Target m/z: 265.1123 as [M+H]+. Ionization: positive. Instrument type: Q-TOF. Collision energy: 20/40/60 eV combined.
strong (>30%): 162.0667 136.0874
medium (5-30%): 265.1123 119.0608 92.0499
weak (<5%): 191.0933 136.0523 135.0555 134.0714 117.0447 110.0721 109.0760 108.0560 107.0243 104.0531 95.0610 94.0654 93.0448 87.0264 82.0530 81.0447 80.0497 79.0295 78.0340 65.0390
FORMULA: C12H16N4OS
GROUPS: urea, thioether
SMILES: O=C(NCC1CSC1)Nc1ccc(C2CC2)nn1
